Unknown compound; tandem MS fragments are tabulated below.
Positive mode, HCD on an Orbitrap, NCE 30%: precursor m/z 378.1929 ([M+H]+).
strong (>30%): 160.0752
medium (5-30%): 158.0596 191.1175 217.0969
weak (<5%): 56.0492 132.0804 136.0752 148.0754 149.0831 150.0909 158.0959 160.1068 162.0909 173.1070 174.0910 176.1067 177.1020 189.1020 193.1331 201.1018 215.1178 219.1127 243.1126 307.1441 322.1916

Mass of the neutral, [M+H]+ basis: 378.1929 - 1.0073 = 377.1856 Da
There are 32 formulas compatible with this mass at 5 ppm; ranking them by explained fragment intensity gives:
C21H23N5O2 +1.2 ppm, 99%
C18H24FN5O3 -1.8 ppm, 99%
C19H28N3O3P -3.2 ppm, 99%
Tied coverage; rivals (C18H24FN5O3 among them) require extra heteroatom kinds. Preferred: C21H23N5O2, +1.2 ppm, RDBE 13.
Here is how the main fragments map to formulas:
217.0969 C12H13N2O2+, loss of C9H11N3
193.1331 C11H17N2O+, loss of C10H7N3O
191.1175 C11H15N2O+, loss of C10H9N3O
162.0909 C10H12NO+, loss of C11H12N4O
160.0752 C10H10NO+, loss of C11H14N4O
158.0596 C10H8NO+, loss of C11H16N4O
136.0752 C8H10NO+, loss of C13H14N4O
Substructures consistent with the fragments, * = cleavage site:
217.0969 *C(=O)N1CCN(c2cccc(OC)c2)CC1
193.1331 *N1CCN(c2cccc(OC)c2)CC1
191.1175 *N1CCN(c2cccc(OC)c2)CC1
Annotation: COc1cccc(N2CCN(C(=O)c3cn(-c4ccc(C)cc4)nn3)CC2)c1, C21H23N5O2
